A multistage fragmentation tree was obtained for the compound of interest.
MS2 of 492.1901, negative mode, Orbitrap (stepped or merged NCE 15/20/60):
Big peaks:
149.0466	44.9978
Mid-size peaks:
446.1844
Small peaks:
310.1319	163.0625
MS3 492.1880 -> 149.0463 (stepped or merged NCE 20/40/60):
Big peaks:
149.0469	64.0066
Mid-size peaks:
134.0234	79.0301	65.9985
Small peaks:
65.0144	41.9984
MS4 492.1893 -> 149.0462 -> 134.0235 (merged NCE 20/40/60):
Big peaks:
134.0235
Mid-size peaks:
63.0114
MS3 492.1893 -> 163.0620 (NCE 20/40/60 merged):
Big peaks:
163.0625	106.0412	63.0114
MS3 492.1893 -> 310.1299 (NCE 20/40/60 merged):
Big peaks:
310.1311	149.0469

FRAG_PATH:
C25H26N5O6- -(C19H21NO5)-> C6H5N4O-
C25H26N5O6- -(C18H19NO5)-> C7H7N4O-
{"adduct": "[M+HCOO]-", "formula": "C24H25N5O4", "smiles": "COc1cccc(C(O)CN(Cc2ccccc2)C(=O)Cn2cnc3c(cnn3C)c2=O)c1"}
